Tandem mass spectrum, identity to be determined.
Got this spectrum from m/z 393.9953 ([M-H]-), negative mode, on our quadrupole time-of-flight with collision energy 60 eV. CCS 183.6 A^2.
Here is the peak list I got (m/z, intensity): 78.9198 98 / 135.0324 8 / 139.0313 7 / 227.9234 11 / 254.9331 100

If [M-H]- is correct, the neutral compound is 393.9953 + 1.0073 = 395.0026 Da.
Elemental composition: C16H15BrClN3O2, -2.6 ppm, RDBE 10.
Key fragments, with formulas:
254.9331 C9H5BrClN2-, loss of C7H9NO2
78.9198 Br-, loss of C16H14ClN3O2; bromide
Bond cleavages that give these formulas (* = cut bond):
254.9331 *Nc1ccc2c(Cl)ccc(Br)c2n1
Output: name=N-(8-bromo-5-chloroquinolin-2-yl)-2-(6-oxopiperidin-3-yl)acetamide; formula=C16H15BrClN3O2; smiles=O=C1CCC(CC(=O)Nc2ccc3c(Cl)ccc(Br)c3n2)CN1
Stereochemical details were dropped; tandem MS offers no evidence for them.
